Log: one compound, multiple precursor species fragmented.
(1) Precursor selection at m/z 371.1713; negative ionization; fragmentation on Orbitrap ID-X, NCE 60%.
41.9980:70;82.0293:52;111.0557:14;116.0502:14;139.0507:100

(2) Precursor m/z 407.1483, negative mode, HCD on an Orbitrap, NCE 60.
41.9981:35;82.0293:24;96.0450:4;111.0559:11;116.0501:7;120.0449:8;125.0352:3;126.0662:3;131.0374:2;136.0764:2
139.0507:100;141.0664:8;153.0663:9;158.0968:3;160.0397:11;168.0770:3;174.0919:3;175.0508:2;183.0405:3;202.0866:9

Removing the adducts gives 372.1786 from 371.1713 as [M-H]-; 372.1789 from 407.1483 as [M+Cl]-.
Q: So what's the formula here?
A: C19H24N4O4
Q: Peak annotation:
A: from the [M+Cl]- precursor, 202.0866 C12H12NO2-, 160.0397 C9H6NO2-, 139.0507 C6H7N2O2-, 111.0559 C5H7N2O-, 41.9981 CNO-
Q: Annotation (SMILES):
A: n1(C)c(=O)cc(CNC(=O)C(NC(=O)c2ccccc2)C(C)C)n(C)c1=O
